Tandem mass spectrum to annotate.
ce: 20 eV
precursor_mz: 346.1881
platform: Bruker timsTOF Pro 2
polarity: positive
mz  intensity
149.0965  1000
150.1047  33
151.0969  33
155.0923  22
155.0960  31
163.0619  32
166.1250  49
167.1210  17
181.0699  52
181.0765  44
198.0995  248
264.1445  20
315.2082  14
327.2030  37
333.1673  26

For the [M+H]+ case the neutral comes to 346.1881 - 1.0073 = 345.1808 Da.
Mass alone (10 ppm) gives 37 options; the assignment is C17H23N5O3, error +2.1 ppm, RDBE 9.
Taking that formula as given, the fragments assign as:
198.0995 C7H12N5O2+, loss of C10H12O
163.0619 C7H7N4O+, loss of C10H17NO2
151.0969 C7H11N4+, loss of C10H13NO3
149.0965 C10H13O+, loss of C7H11N5O2
Annotation: c1cc(C2CCCCN2C(=O)Nc2cnn(CC(=O)NC)c2)oc1C, C17H23N5O3
